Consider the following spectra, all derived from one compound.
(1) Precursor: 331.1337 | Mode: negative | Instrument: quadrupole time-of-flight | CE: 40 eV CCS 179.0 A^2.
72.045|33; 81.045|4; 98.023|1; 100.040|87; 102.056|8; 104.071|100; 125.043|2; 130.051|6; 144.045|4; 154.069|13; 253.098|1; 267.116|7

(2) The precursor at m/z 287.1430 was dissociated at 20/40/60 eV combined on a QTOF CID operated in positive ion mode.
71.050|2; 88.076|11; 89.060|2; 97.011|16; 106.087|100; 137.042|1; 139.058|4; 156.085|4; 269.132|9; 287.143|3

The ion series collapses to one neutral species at 286.1355 from 331.1337 as [M+HCOO]-; 286.1357 from 287.1430 as [M+H]+.
formula: C13H22N2O3S
fragments: from the [M+H]+ precursor, 269.132 C13H21N2O2S+, 139.058 C8H11S+, 106.087 C4H12NO2+, 97.011 C5H5S+, 88.076 C4H10NO+
smiles: CC(CNC(=O)NC(C)(CO)CO)Cc1cccs1
